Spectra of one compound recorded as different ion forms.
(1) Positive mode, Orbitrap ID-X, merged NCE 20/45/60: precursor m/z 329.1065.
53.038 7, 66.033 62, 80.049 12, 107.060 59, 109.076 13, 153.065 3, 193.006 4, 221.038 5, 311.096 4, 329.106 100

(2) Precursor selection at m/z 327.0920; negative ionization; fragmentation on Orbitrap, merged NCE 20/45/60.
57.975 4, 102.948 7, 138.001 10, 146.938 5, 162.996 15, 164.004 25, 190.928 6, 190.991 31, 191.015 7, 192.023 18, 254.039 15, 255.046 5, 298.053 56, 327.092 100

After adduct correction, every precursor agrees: 328.0992 from 329.1065 as [M+H]+, 328.0993 from 327.0920 as [M-H]-.
- Identify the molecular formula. C16H16N4O2S
- What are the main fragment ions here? from the [M+H]+ precursor, 311.096 C16H15N4OS+; 221.038 C10H9N2O2S+; 193.006 C8H5N2O2S+; 109.076 C6H9N2+; 107.060 C6H7N2+
- Any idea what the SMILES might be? CCOc1ccc2nc(NC(=O)c3ncnc(C)c3C)sc2c1
- What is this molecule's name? N-(6-Ethoxy-1,3-benzothiazol-2-yl)-5,6-dimethylpyrimidine-4-carboxamide
